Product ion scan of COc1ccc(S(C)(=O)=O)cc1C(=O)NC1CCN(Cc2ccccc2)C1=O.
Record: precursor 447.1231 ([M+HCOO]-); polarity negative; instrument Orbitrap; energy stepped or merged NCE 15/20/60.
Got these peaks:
  Peak m/z     Height        ion
================================
    44.998         61
    63.962         16       O2S-
    78.985         34    CH3O2S-
   118.066          3     C8H8N-
   139.993         10   C6H4O2S-
   155.017         92   C7H7O2S-
   180.012          2  C8H6NO2S-
   185.027          6   C8H9O3S-
   215.082         25 C12H11N2O2-
   369.091          9 C19H17N2O4S-
   387.102          3 C19H19N2O5S-
   401.118        100 C20H21N2O5S-
